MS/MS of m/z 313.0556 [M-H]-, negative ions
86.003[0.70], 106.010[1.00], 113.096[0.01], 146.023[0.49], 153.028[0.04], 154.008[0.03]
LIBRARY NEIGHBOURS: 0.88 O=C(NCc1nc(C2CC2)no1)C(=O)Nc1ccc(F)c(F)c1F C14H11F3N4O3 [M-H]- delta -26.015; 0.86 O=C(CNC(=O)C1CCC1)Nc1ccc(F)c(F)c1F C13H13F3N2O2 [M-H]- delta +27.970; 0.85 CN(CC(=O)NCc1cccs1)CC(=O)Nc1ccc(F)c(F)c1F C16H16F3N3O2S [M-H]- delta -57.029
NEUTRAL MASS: 314.0627
FORMULA: C12H9F3N4O3
PRECURSOR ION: C12H8F3N4O3-
SMILES: Cc1noc(CNC(=O)C(=O)Nc2cc(F)c(F)cc2F)n1
INSTRUMENT: Bruker timsTOF Pro 2
COLLISION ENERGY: 60 eV
CCS: 169.0
